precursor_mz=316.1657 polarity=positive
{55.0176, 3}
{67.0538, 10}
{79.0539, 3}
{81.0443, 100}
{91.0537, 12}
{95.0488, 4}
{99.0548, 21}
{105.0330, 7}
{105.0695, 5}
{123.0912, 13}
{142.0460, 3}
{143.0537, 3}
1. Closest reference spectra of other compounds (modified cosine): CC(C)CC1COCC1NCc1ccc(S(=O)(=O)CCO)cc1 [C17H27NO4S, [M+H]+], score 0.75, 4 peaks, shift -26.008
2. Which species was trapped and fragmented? [M+H]+
3. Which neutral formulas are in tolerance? C17H21N3O3 (+0.4 ppm), C15H23F2N3S (+1.1 ppm), C10H21N9OS (-1.8 ppm), C13H25F3NO2P (+2.9 ppm), C12H21F4N3O2 (+4.5 ppm); 17 CHNOPSFCl formulas within 5 ppm
4. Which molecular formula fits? C17H21N3O3
5. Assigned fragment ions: 123.0912 C7H11N2+; 105.0695 C8H9+; 105.0330 C7H5O+; 95.0488 C6H7O+; 91.0537 C7H7+; 81.0443 C4H5N2+; 67.0538 C5H7+
6. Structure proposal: CC(C)n1ccc(CN2CCOc3ccccc3C2C(=O)O)n1
7. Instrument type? Orbitrap ID-X
8. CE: 60% (normalized)
